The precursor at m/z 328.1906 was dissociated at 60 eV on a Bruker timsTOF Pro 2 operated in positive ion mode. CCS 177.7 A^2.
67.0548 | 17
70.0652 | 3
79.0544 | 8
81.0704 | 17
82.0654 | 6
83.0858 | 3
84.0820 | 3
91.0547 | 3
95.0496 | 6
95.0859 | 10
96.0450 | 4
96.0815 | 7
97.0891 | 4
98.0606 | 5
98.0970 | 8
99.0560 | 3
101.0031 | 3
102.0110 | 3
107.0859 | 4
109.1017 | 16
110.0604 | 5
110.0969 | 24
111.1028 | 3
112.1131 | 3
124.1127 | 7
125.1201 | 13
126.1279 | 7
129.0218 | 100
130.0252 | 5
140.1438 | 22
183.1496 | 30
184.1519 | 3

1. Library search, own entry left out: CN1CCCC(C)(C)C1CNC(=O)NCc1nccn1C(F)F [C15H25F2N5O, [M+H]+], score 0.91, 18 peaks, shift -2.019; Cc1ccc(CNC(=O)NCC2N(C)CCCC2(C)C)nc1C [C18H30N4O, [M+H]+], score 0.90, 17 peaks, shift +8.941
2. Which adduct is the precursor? [M+H]+
3. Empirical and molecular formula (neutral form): C15H26ClN5O
4. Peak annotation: 183.1496 C10H19N2O+, 129.0218 C5H6ClN2+, 110.0969 C7H12N+
5. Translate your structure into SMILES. CN1CCCC(C)(C)C1CNC(=O)NCc1nn(C)cc1Cl
